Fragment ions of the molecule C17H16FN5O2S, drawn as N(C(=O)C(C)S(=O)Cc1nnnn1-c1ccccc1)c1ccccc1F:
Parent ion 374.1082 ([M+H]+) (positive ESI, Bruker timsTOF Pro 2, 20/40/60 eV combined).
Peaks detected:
104.050/24
112.056/32 [C6H7FN+]
117.058/40
119.063/43
131.061/42
132.068/27
161.017/32
168.082/25 [C9H11FNO+]
177.078/35
191.039/24
207.034/100
209.050/41 [C8H9N4OS+]
CCS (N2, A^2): 178.7
